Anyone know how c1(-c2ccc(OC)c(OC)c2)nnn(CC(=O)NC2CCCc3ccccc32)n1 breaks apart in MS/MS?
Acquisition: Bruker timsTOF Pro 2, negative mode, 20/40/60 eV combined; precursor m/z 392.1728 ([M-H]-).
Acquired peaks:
102.035:81[C7H4N-] 132.045:19[C8H6NO-] 133.016:7[C5HN4O-] 134.037:12 147.033:8[C6H3N4O-] 148.040:7 162.043:4 162.055:19 164.070:2 172.077:2[C11H10NO-] 177.066:6 205.073:12[C9H9N4O2-] 219.088:100[C10H11N4O2-] 392.173:20[C21H22N5O3-]
